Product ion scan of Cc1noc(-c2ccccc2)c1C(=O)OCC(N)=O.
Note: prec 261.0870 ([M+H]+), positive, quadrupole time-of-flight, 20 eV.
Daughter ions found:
- tall: 186.056 [C11H8NO2+]	204.066 [C11H10NO3+]	261.088 [C13H13N2O4+]
- medium: 105.035
